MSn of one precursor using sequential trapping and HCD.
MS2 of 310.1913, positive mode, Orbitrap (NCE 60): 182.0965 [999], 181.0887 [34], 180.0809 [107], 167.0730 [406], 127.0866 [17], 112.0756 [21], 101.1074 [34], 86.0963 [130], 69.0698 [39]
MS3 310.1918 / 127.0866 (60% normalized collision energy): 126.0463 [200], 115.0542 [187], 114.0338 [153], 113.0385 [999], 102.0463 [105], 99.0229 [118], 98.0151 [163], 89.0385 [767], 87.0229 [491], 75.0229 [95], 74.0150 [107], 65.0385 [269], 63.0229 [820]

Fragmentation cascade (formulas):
C19H24N3O+, minus C13H13N gives C6H11N2O+
Adduct: [M+H]+
Formula: C19H23N3O
Smiles: c1ccc(C(Cc2ccccn2)NC(=O)N2CCCCC2)cc1
